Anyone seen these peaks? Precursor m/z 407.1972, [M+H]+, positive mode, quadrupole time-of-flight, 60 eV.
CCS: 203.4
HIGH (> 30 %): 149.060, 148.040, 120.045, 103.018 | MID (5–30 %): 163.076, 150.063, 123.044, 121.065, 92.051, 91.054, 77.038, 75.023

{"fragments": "163.076 C10H11O2+; 149.060 C9H9O2+; 148.040 C8H6NO2+; 123.044 C7H7O2+; 120.045 C7H6NO+; 103.018 C7H3O+; 91.054 C7H7+; 75.023 C6H3+", "diagnostic_ions": "91.054 = benzyl/tropylium; 77.038 = phenyl", "formula": "C24H26N2O4", "smiles": "CC1c2cc3c(cc2C2(CCCC2)CN1C(=O)c1ccc(C(N)=O)cc1)OCCO3"}
